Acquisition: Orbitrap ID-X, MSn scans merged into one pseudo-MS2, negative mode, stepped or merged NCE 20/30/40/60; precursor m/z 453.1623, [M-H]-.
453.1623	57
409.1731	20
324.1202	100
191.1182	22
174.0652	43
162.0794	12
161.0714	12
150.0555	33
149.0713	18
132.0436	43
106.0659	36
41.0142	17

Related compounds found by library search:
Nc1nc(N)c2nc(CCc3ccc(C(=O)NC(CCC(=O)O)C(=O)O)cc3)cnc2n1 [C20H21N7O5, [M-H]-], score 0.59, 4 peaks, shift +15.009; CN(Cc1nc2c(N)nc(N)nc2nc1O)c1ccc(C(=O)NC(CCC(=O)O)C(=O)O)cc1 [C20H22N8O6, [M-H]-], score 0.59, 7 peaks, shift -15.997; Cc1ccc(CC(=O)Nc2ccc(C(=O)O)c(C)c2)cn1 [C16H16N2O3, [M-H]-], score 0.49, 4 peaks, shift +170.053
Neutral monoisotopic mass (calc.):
454.1713
Formula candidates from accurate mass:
C16H26F3N6O4P (-2.1 ppm), C20H22N8O5 (-3.8 ppm), C17H25F3N4O7 (+4.5 ppm), C13H27F4N6O5P (-4.6 ppm), C20H28ClFN6OS (-4.9 ppm); 127 CHNOPSFCl formulas within 5 ppm
Neutral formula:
C20H22N8O5
Parent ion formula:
C20H21N8O5-
Identify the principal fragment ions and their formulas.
409.1731 C19H21N8O3-; 191.1182 C11H15N2O-; 150.0555 C8H8NO2-; 149.0713 C8H9N2O-; 106.0659 C7H8N-
Compound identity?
methotrexate
Q: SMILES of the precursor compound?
CN(Cc1cnc2nc(N)nc(N)c2n1)c1ccc(C(=O)NC(CCC(=O)O)C(=O)O)cc1
